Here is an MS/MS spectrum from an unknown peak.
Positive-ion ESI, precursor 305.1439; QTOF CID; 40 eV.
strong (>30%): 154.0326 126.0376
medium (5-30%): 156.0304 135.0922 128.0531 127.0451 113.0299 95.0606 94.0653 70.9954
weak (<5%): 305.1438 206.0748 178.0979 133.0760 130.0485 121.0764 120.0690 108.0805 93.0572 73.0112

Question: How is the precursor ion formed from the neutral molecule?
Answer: [M+H]+
Question: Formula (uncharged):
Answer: C15H20N4OS
Question: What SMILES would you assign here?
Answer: CCc1nc(C)c(C(=O)N2CCCC2c2cnn(C)c2)s1
